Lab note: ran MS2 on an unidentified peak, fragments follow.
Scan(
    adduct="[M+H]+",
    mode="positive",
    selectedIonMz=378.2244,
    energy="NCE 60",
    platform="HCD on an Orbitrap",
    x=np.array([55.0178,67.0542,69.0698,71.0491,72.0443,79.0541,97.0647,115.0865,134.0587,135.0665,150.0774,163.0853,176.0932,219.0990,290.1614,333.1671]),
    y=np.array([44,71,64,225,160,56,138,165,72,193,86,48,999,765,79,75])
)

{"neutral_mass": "377.2175", "formula": "C17H27N7O3", "smiles": "CN(C)C(=O)NCCN(C)c1ncnc2c1ncn2CC(O)C1CCCO1"}
